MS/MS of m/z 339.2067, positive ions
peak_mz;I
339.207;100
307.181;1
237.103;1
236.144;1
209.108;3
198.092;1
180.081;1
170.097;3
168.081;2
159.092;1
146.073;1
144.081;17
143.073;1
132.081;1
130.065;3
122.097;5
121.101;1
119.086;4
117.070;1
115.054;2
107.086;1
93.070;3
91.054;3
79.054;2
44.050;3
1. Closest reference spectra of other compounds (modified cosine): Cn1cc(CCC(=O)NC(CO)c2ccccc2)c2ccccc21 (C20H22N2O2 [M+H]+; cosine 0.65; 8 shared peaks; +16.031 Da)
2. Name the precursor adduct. [M+H]+
3. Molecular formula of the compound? C21H26N2O2
4. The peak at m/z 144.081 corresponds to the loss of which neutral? C11H17NO2
5. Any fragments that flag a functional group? 130.065 = indolylmethyl (quinolinium)
6. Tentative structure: C(C)C1CC2CN3CCc4c([nH]c5ccccc45)C(C(=O)OC)(C2)C13
7. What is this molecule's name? Coronaridine
8. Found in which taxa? Tabernaemontana divaricata, Tabernaemontana catharinensis, among others
9. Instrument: Orbitrap ID-X, MSn scans merged into one pseudo-MS2
10. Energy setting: stepped or merged NCE 20/40/60
